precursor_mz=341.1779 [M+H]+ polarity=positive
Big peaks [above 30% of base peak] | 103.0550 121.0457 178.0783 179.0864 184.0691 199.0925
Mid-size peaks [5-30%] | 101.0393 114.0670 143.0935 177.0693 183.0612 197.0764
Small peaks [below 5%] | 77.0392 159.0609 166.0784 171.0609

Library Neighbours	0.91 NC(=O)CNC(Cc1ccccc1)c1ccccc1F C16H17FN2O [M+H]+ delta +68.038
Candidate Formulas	C19H21FN4O (+2.0 ppm), C11H20N10O3 (-4.0 ppm), C15H30Cl2N2O2 (+6.4 ppm), C9H25ClN10S (+9.8 ppm); 44 CHNOPSFCl formulas within 10 ppm
Formula	C19H21FN4O
Smiles	CN(C)c1noc(CNC(Cc2ccccc2)c2ccccc2F)n1
Instrument	Bruker timsTOF Pro 2
Collision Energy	40 eV
Ccs	179.1
